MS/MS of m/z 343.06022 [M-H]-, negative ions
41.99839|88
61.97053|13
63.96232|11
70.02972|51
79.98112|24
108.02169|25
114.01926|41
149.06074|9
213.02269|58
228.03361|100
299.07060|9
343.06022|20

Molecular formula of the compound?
C13H16N2O7S
Major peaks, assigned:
228.03361 C9H10NO4S-, 213.02269 C9H9O4S-, 114.01926 C4H4NO3-, 70.02972 C3H4NO-, 41.99839 CNO-
Elucidated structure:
NC(=O)CC(NS(=O)(=O)c1ccc2c(c1)OCCCO2)C(=O)O
Which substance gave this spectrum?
(2S)-3-carbamoyl-2-(3,4-dihydro-2H-1,5-benzodioxepine-7-sulfonamido)propanoic acid
Instrument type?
Orbitrap ID-X, MSn scans merged into one pseudo-MS2
Which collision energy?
merged NCE 20/30/40/60
